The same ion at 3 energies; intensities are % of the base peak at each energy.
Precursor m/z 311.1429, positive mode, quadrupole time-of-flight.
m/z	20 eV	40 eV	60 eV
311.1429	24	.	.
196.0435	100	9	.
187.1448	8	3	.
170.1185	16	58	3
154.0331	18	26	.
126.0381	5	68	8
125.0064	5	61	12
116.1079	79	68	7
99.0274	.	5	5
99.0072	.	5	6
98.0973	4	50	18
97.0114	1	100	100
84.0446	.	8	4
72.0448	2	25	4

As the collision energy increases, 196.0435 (C9H10NO2S+) gives way to 97.0114 (C5H5S+) as the dominant ion.
Q: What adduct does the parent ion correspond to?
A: [M+H]+
Q: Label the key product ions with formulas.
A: 196.0435 C9H10NO2S+; 170.1185 C9H16NO2+; 154.0331 C7H8NOS+; 126.0381 C6H8NS+; 125.0064 C6H5OS+; 116.1079 C6H14NO+; 98.0973 C6H12N+; 97.0114 C5H5S+
Q: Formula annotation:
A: C15H22N2O3S
Q: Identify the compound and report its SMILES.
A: CC1CN(C(=O)CCNC(=O)Cc2cccs2)CC(C)O1
Q: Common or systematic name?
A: N-[3-(2,6-dimethylmorpholin-4-yl)-3-oxopropyl]-2-(thiophen-2-yl)acetamide
